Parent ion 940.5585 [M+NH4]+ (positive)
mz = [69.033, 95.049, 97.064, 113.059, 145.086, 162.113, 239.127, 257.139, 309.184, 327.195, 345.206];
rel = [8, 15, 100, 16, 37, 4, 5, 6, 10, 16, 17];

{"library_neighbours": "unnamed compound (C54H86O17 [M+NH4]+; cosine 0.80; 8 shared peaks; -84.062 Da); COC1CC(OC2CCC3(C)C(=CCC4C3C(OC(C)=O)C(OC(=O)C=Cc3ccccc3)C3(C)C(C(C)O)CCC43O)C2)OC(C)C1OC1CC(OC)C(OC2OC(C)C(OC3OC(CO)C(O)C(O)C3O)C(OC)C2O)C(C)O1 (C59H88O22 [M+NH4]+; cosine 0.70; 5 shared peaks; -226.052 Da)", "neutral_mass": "922.5290", "formula": "C49H78O16", "class": "Lipids and lipid-like molecules / Steroids and steroid derivatives", "groups": "ester, ketone, alcohol, methoxy, steroid-type tetracycle", "smiles": "COC1CC(OC2C(C)OC(OC3C(C)OC(OC4CCC5(C)C(=CCC6(O)C5CC(OC(=O)C=C(C)C(C)C)C5(C)C(O)(C(C)=O)CCC65O)C4)CC3OC)CC2OC)OC(C)C1O", "name": "Qingyangshengenin B", "instrument": "Orbitrap ID-X", "collision_energy": "20% (normalized)"}
